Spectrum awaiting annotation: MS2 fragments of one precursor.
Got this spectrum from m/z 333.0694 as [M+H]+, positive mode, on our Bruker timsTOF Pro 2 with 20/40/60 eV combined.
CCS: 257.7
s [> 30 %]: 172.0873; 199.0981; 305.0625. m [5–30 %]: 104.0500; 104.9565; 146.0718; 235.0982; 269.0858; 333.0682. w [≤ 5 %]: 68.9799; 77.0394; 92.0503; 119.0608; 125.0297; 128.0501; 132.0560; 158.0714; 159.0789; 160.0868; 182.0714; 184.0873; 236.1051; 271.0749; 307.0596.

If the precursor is [M+H]+, then M = 333.0694 - 1.0073 = 332.0621 Da.
Within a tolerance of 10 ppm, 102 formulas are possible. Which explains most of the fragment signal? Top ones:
C10H14FN6O2PS +0.2 ppm, 94%
C9H10F2N8O2S +1.7 ppm, 91%
C14H13ClN6S +3.1 ppm, 98%
Fragment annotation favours C14H13ClN6S, with a +3.1 ppm error and RDBE of 11.
Given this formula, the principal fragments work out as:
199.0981 C11H11N4+, loss of C3H3ClN2S
172.0873 C10H10N3+, loss of C4H4ClN3S
159.0789 C9H9N3+, loss of C5H5ClN3S
158.0714 C9H8N3+, loss of C5H6ClN3S
146.0718 C8H8N3+, loss of C6H6ClN3S
77.0394 C6H5+, loss of C8H9ClN6S; phenyl
Fragment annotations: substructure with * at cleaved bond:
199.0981 *N1CCn2c(nnc2-c2ccccc2)C1
146.0718 *c1nnc(-c2ccccc2)n1*
77.0394 *c1ccccc1
These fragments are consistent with 5-chloro-4-({3-phenyl-5H,6H,7H,8H-[1,2,4]triazolo[4,3-a]pyrazin-7-yl}methyl)-1,2,3-thiadiazole, C14H13ClN6S (n1nc(CN2CCn3c(nnc3-c3ccccc3)C2)c(Cl)s1).
